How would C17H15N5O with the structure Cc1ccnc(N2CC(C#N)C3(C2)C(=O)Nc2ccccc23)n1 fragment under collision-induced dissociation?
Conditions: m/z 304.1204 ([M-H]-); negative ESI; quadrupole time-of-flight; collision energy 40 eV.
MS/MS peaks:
ProductMz: 108.0566 141.0455 155.0620 156.0454 183.0569
rel. int.: 8 2 2 7 100
CCS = 174.9
